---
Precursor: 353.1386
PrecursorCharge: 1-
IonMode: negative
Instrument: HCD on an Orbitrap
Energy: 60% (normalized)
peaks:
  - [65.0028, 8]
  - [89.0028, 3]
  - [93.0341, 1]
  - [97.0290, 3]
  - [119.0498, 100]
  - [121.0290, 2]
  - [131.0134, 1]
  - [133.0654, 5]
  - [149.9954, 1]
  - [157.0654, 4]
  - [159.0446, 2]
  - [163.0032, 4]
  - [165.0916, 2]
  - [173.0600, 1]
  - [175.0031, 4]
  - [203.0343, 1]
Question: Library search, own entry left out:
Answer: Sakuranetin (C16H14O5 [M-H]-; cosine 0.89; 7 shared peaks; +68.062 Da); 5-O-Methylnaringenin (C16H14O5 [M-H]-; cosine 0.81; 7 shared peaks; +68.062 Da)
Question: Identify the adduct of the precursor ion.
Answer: [M-H]-
Question: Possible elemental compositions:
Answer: C13H23F5O5 (-1.9 ppm), C21H22O5 (-2.4 ppm), C12H21F3N6OS (+2.6 ppm); 36 CHNOPSFCl formulas within 5 ppm
Question: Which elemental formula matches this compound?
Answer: C21H22O5
Question: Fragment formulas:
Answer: 163.0032 C8H3O4-, 157.0654 C11H9O-, 133.0654 C9H9O-, 119.0498 C8H7O-
Question: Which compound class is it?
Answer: Flavans
Question: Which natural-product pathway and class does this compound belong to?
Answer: Shikimates and Phenylpropanoids; Flavonoids
Question: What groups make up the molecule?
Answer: ketone; phenol; methoxy; benzene ring; prenyl
Question: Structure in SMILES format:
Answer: C(Cc1c(O)cc(OC)c2c1OC(c1ccc(O)cc1)CC2=O)=C(C)C
Question: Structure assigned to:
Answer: Isoxanthohumol(Sophora)
Question: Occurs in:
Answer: Humulus lupulus, Sophora flavescens, Megaselia flavescens
